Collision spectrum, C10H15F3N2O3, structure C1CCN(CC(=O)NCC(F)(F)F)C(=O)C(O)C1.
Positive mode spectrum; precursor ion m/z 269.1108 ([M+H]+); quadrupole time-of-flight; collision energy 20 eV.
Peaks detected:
114.0922 = 32 = C6H12NO+, 142.0868 = 88 = C7H12NO2+, 170.0821 = 100 = C8H12NO3+
